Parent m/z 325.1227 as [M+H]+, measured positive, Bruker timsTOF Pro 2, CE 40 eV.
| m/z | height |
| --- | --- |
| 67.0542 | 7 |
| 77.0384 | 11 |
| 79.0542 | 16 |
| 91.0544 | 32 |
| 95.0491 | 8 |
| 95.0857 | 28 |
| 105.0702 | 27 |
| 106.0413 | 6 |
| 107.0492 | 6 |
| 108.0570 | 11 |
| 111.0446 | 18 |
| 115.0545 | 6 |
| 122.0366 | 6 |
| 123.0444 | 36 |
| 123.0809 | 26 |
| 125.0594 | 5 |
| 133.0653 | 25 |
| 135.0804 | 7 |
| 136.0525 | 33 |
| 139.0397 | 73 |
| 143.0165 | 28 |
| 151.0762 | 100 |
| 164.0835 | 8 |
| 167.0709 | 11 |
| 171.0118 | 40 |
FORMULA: C15H20N2O4S
GROUPS: benzene ring, imidazole
SMILES: CCOc1cc(S(=O)(=O)n2ccnc2C)c(OCC)cc1C
